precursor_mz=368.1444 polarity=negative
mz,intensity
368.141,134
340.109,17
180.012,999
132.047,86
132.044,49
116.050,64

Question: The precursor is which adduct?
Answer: [M-H]-
Question: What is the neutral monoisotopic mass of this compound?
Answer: 369.1511
Question: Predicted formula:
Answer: C20H23N3O2S
Question: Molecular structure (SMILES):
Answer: Cc1cccc(NC2CCN(S(=O)(=O)c3ccc(C#N)c(C)c3)CC2)c1
Question: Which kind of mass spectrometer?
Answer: Bruker timsTOF Pro 2
Question: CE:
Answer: 20 eV
Question: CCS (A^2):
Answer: 190.2
